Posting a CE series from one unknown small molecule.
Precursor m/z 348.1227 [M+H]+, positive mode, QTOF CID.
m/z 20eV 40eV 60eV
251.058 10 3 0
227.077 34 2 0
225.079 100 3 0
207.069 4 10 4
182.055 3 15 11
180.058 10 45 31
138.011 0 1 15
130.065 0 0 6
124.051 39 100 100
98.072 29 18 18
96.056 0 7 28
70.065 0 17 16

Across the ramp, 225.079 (C11H14ClN2O+) is the base peak at the low end and 124.051 (C5H6N3O+) at the high end.
1. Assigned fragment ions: 225.079 C11H14ClN2O+; 180.058 C10H11ClN+; 138.011 C7H5ClN+; 124.051 C5H6N3O+; 98.072 C4H8N3+; 96.056 C4H6N3+; 70.065 C4H8N+
2. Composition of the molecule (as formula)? C16H18ClN5O2
3. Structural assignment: Cn1ccc(NC(=O)NC2CCCN(c3ccccc3Cl)C2=O)n1
